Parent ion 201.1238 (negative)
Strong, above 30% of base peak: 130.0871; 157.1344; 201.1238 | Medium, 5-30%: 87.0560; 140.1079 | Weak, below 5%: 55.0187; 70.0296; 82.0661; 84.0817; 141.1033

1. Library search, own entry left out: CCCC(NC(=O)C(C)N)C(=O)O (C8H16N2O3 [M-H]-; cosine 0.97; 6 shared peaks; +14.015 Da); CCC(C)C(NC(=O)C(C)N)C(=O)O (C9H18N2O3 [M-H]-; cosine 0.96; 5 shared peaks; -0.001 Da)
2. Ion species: [M-H]-
3. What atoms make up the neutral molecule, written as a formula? C9H18N2O3
4. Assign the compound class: Organic acids and derivatives > Carboxylic acids and derivatives > Amino acids, peptides, and analogues
5. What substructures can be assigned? carboxylic acid, amide, primary amine
6. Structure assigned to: l-alanyl-l-leucine
7. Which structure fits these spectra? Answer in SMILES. CC(C)CC(NC(=O)C(C)N)C(=O)O
8. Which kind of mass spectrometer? Orbitrap ID-X, MSn scans merged into one pseudo-MS2
9. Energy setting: merged NCE 20/30/40/60
